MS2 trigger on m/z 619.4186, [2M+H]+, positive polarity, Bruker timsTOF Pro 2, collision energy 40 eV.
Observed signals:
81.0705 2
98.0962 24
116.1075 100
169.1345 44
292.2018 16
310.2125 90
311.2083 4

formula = C16H27N3O3
smiles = CCC(CC)c1cc(CNC(=O)NC2CCCCC2O)on1
